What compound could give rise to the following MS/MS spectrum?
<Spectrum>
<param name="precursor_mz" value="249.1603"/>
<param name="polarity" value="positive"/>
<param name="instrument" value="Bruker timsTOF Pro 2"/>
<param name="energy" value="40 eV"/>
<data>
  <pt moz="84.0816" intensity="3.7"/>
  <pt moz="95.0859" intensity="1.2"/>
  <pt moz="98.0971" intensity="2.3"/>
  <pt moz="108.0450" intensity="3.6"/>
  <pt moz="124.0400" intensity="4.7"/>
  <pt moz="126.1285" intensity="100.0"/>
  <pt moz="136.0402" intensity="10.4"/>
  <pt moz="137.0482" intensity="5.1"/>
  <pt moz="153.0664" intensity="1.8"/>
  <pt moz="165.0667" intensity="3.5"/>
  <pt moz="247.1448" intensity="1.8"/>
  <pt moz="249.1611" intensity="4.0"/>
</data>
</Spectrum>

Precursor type [M+H]+; M(neutral) = 249.1603 - 1.0073 = 248.1530 Da.
Q: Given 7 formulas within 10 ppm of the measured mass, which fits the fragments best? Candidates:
C7H20N8S -0.6 ppm, 5%
C14H20N2O2 +2.2 ppm, 99%
C11H21FN2O3 -2.4 ppm, 78%
C9H21ClN6 +5.6 ppm, 80%
C7H17FN8O +8.4 ppm, 7%
Chosen: C14H20N2O2. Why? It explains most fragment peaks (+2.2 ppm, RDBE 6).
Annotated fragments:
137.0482 C7H7NO2+, loss of C7H14N
136.0402 C7H6NO2+, loss of C7H15N
126.1285 C8H16N+, loss of C6H5NO2
124.0400 C6H6NO2+, loss of C8H15N
84.0816 C5H10N+, loss of C9H11NO2
Substructure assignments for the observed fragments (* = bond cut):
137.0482 *Cc1ccc(C(=O)O)cn1
136.0402 *Cc1ccc(C(=O)O)cn1
126.1285 *CN1CCCCC(C)C1
124.0400 *c1ccc(C(=O)O)cn1
Identified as CC1CCCCN(Cc2ccc(C(=O)O)cn2)C1 (molecular formula C14H20N2O2).
